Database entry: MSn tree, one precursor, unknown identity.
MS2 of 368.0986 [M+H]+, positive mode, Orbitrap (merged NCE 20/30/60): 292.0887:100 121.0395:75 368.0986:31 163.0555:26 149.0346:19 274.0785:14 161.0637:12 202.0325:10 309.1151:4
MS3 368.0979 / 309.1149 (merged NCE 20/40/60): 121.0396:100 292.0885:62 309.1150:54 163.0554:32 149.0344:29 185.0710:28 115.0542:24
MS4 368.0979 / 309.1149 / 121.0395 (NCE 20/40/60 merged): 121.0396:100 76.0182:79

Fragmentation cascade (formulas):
C18H15FN5OS+, minus CHNS gives C17H14FN4O+, minus C11H9FN2 gives C6H5N2O+
Q: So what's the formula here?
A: C18H14FN5OS
Q: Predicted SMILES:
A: CC1(c2cc(NC(=O)c3ccc(C#N)cn3)ccc2F)C=CSC(N)=N1
Q: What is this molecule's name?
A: Atabecestat
